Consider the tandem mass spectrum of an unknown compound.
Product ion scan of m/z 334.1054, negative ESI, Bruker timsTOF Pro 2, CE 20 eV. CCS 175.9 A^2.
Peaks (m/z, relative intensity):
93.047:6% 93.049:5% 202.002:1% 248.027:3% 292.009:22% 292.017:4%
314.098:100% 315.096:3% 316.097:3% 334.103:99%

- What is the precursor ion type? [M-H]-
- Neutral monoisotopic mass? 335.1115
- Best-matching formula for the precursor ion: C13H18F2N3O3S-
- Peak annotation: 314.098 C13H17FN3O3S-
- What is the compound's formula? C13H19F2N3O3S
- Total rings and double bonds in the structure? 5
- Please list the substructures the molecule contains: sulfonamide; pyrazole
- Give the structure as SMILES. O=S(=O)(NCC1CCCCC1(F)F)c1cnn2c1OCCC2
- Any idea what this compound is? N-[(2,2-difluorocyclohexyl)methyl]-5H,6H,7H-pyrazolo[3,2-b][1,3]oxazine-3-sulfonamide
